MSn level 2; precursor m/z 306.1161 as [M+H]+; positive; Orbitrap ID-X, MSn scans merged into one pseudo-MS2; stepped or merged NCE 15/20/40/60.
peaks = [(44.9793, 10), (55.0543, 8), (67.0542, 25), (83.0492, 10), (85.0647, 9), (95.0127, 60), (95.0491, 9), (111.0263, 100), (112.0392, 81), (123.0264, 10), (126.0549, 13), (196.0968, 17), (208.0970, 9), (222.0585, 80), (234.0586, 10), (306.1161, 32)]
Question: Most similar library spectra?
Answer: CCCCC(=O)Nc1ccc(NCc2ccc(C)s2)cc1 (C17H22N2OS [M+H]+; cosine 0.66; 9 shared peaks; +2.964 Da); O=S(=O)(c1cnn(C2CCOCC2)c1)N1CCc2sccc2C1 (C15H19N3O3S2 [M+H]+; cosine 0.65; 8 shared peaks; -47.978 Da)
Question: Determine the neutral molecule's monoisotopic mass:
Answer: 305.1086
Question: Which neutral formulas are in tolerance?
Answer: C14H13F2N5O (0.0 ppm), C7H21FN5O3PS (+0.5 ppm), C16H19NO3S (+0.8 ppm), C16H17ClFN3 (-2.2 ppm); 18 CHNOPSFCl formulas within 5 ppm
Question: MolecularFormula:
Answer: C16H19NO3S
Question: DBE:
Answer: 8
Question: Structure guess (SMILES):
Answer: O=C(c1ccco1)N(CCc1cccs1)C1CCOCC1
